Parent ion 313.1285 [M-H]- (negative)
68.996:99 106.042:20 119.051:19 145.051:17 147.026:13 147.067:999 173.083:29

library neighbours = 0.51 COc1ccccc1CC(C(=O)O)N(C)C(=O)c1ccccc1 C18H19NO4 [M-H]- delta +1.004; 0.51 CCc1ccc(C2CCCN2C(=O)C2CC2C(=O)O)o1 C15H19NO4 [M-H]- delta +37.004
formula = C14H17F3N4O
smiles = Cc1nnc(N2CCCC(O)(C(F)(F)F)CC2)c(C#N)c1C
instrument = Bruker timsTOF Pro 2
collision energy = 60 eV
ccs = 166.0
